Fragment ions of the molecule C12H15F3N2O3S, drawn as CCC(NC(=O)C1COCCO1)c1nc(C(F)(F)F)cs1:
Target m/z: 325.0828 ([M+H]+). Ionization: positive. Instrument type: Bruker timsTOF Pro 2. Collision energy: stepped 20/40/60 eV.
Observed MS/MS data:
86.970:31 87.044:252[C4H7O2+] 106.976:133 132.066:46[C5H10NO3+] 144.102:62[C7H14NO2+] 154.012:34[C7H5FNS+] 165.994:111 174.019:526 176.016:31 194.025:999 196.021:51 211.052:154 297.088:33[C11H16F3N2O2S+] 325.083:310[C12H16F3N2O3S+]
CCS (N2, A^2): 166.3
